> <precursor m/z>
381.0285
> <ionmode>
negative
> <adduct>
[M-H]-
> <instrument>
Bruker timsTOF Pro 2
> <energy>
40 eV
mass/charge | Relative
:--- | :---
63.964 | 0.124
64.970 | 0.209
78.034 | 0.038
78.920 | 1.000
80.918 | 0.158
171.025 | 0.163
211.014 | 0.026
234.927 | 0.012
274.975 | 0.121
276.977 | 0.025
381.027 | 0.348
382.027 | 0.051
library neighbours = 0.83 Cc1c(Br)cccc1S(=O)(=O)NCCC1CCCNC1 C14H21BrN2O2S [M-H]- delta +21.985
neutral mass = 382.0351
formula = C16H19BrN2O2S
groups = sulfonamide, benzene ring, pyridine, aryl bromide
smiles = Cc1cc(S(=O)(=O)NCc2cccnc2)c(C(C)C)cc1Br
